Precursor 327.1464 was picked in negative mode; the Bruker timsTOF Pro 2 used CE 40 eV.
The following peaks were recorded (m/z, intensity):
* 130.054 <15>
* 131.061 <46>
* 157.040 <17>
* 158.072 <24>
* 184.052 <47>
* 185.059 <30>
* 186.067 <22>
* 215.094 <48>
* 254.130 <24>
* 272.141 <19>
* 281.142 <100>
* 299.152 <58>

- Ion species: [M-H]-
- Molecular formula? C17H20N4O3
- What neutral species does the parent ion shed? CO (carbon monoxide) to 299.152
- What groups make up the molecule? amide; lactam; alcohol; benzene ring; pyrazole
- Elucidated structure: O=C(CN1CCCCC(O)C1=O)Nc1cnn(-c2ccccc2)c1
